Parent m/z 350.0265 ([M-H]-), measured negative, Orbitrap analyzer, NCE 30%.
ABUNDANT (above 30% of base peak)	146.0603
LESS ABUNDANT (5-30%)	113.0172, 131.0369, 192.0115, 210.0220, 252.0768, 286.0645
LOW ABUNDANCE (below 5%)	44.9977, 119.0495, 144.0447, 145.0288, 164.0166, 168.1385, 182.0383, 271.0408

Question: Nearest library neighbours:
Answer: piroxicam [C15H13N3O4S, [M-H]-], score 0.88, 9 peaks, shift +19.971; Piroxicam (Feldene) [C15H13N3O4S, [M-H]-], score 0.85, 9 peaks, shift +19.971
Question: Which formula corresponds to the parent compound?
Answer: C14H13N3O4S2
Question: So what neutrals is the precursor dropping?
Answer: O2S (sulfur dioxide) to 286.0645
Question: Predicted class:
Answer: Organoheterocyclic compounds > Benzothiazines
Question: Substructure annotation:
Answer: amide, sulfonamide, benzene ring, thiazole
Question: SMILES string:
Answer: O=S1(=O)c2ccccc2C(O)=C(C(=O)Nc2ncc(C)s2)N1C
Question: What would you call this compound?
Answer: meloxicam
